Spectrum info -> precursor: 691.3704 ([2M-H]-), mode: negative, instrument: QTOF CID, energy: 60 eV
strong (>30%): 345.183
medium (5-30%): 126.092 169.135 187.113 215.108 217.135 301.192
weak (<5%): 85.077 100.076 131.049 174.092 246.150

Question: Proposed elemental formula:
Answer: C19H26N2O4
Question: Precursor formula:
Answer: C38H51N4O8-
Question: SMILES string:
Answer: CC(C)(C)C(=O)N1CCN(C(=O)CCc2ccc(C(=O)O)cc2)CC1
